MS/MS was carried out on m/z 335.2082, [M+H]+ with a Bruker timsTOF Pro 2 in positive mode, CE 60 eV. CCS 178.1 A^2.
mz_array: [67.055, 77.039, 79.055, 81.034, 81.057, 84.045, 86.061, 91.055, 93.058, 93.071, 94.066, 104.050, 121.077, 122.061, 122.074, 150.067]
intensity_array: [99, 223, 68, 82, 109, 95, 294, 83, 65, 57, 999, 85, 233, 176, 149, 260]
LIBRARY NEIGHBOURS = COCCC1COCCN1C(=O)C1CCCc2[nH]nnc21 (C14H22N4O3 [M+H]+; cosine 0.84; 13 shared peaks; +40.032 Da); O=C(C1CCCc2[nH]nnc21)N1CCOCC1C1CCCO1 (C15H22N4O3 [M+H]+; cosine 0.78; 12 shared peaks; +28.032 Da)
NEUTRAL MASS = 334.2005
FORMULA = C17H26N4O3
SMILES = COC1CCCC1C1COCCN1C(=O)C1CCCc2[nH]nnc21
NAME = 4-[3-(2-methoxycyclopentyl)morpholine-4-carbonyl]-4,5,6,7-tetrahydro-1H-1,2,3-benzotriazole
